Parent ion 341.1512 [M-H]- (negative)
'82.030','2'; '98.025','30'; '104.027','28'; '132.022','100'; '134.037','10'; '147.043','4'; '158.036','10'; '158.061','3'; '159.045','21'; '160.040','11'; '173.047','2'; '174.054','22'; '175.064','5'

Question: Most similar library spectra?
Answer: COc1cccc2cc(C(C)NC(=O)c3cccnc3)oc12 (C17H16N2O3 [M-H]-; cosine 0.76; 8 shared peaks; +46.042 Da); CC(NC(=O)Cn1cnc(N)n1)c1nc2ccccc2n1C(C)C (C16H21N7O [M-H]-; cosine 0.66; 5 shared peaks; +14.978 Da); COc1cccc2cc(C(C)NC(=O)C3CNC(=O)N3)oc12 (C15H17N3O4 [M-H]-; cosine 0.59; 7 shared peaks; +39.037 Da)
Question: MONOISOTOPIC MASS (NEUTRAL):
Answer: 342.1580
Question: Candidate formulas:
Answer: C14H25F3N2O2S (-1.2 ppm), C19H22N2O4 (+1.5 ppm), C13H23N6O3P (+4.5 ppm), C12H19FN8O3 (+6.0 ppm), C9H21ClF2N10 (-6.6 ppm); 58 CHNOPSFCl formulas within 10 ppm
Question: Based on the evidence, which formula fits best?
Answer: C19H22N2O4
Question: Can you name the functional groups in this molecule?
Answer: amide; lactam; methoxy; benzene ring; furan
Question: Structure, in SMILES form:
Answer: C(=O)(NC(C)c1cc2cccc(OC)c2o1)C1CC(=O)N(C2CC2)C1
Question: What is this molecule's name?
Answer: 1-cyclopropyl-N-[1-(7-methoxy-1-benzofuran-2-yl)ethyl]-5-oxopyrrolidine-3-carboxamide
Question: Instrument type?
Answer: Bruker timsTOF Pro 2
Question: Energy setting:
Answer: 60 eV
Question: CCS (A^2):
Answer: 191.1
